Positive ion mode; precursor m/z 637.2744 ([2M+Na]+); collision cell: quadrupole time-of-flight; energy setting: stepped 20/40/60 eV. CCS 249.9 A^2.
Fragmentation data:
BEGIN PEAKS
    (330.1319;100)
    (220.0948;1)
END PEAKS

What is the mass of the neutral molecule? 307.1420. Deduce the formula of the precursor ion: C32H42N2NaO10+. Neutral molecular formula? C16H21NO5. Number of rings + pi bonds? 7. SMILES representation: CC1(C(=O)O)CN(C(=O)C(Oc2ccccc2)C(C)(C)O)C1.
